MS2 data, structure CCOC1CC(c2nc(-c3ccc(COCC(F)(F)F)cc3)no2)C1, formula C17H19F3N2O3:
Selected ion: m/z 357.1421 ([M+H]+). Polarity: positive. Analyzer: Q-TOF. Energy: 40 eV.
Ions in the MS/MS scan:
71.0492(28); 81.0334(29);
85.0644(10); 89.0383(5);
99.0442(100); 99.0794(2);
113.0210(4); 141.0151(6);
171.0912(2); 189.0547(2);
231.0744(9); 257.0544(13)
